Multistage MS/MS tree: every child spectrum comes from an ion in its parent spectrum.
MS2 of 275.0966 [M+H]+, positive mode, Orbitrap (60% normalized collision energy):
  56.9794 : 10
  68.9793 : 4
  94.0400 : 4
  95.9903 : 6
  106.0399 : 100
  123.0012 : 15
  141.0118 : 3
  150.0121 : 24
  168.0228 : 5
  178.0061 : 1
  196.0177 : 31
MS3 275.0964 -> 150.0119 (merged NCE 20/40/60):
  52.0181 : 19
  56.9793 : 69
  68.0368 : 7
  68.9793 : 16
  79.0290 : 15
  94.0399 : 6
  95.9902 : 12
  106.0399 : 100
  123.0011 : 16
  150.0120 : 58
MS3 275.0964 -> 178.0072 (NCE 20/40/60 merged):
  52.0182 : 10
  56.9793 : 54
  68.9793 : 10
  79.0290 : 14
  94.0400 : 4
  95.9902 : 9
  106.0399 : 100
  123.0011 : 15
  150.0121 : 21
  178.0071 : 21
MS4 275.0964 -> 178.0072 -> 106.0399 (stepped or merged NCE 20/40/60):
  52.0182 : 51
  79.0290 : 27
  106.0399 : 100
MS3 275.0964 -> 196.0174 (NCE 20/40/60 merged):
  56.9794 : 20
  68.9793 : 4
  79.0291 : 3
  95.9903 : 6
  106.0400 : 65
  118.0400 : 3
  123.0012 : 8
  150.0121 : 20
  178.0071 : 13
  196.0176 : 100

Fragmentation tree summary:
C13H15N4OS+ -(C7H11NO)-> C6H4N3S+
C13H15N4OS+ -(C6H11N)-> C7H4N3OS+
1. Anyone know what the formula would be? C13H14N4OS
2. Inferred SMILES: C=CCN(C(=O)c1csc(-c2cnc[nH]2)n1)C1CC1
